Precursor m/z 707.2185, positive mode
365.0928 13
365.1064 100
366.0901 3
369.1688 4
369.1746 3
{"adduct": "[2M+Na]+", "formula": "C17H18N4O2S", "instrument": "Bruker timsTOF Pro 2", "collision_energy": "60 eV", "ccs": "259.5"}
